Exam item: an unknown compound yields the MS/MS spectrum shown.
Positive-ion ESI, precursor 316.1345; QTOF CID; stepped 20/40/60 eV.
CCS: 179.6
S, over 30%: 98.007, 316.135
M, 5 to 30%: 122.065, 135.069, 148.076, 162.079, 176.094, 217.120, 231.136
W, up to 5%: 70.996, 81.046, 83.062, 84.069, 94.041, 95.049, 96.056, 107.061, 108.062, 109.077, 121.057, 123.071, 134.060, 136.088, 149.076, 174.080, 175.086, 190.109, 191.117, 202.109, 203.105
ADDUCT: [M+H]+
NEUTRAL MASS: 315.1266
PRECURSOR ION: C14H18N7S+
FRAGMENTS: 231.136 C11H15N6+; 217.120 C10H13N6+; 176.094 C8H10N5+; 162.079 C7H8N5+; 98.007 C4H4NS+
FORMULA: C14H17N7S
RDBE: 10
GROUPS: tertiary amine, aniline nitrogen, piperazine, thiazole
SMILES: C1CN(Cc2cncs2)CCN1c1cncc2nc(C)nn12
NAME: 1-{2-methyl-[1,2,4]triazolo[1,5-a]pyrazin-5-yl}-4-[(1,3-thiazol-5-yl)methyl]piperazine
